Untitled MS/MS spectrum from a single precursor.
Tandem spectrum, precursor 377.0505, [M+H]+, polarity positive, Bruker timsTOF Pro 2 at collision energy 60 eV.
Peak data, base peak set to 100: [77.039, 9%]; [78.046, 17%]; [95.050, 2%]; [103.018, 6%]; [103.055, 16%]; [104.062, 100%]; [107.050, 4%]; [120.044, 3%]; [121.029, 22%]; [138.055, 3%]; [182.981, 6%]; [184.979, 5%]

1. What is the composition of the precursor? C17H18BrN2O3+
2. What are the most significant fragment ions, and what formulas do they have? 121.029 C7H5O2+, 104.062 C8H8+, 78.046 C6H6+
3. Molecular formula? C17H17BrN2O3
4. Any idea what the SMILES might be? CC(NC(=O)c1ccc(OCC(N)=O)cc1)c1ccc(Br)cc1
